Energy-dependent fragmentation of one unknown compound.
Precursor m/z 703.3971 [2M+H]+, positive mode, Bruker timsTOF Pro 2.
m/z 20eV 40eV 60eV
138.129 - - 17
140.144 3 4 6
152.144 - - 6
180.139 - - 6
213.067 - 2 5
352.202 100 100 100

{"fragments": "352.202 C21H26N3O2+; 138.129 C9H16N+", "formula": "C21H25N3O2", "name": "3-[2-(decahydroquinolin-1-yl)-2-oxoethyl]-5-phenyl-3,4-dihydropyrimidin-4-one", "smiles": "O=C(Cn1cncc(-c2ccccc2)c1=O)N1CCCC2CCCCC21"}
